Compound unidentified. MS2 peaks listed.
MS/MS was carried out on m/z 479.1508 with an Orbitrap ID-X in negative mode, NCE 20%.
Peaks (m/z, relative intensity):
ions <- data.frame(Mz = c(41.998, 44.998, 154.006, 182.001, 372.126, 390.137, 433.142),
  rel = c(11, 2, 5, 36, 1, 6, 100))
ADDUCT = [M+HCOO]-
FORMULA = C21H24ClFN4O3
SMILES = CC1CN(Cc2ccc(F)cc2)CCN1C(=O)COc1ccc(Cl)cc1NC(N)=O
